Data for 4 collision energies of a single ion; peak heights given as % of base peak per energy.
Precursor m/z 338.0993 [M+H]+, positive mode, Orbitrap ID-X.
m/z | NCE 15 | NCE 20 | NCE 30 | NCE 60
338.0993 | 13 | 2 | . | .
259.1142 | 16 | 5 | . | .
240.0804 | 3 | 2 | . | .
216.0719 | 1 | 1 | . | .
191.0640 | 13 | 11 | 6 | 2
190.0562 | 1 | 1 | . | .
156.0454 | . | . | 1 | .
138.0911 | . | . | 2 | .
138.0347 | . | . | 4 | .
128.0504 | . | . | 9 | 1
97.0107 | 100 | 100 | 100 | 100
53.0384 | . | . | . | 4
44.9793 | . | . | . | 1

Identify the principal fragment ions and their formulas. 259.1142 C14H17N3S+; 191.0640 C10H11N2S+; 97.0107 C5H5S+. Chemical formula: C15H19N3O2S2. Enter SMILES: CS(=O)(=O)c1ccc(N2CCN(Cc3cccs3)CC2)nc1.
